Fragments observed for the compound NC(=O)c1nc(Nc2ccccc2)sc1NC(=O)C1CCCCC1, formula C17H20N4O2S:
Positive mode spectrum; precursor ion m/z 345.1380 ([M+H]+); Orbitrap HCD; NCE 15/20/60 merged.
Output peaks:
55.0542 (68), 69.0334 (7), 69.9745 (6), 83.0854 (96), 104.0494 (11), 129.0546 (6), 136.0216 (8), 146.0712 (9), 147.0652 (5), 163.0325 (7), 165.0759 (6), 173.0170 (13), 183.0865 (17), 190.0435 (26), 191.0274 (6), 218.0390 (5), 235.0651 (100), 236.0492 (46), 328.1115 (34), 345.1378 (16)
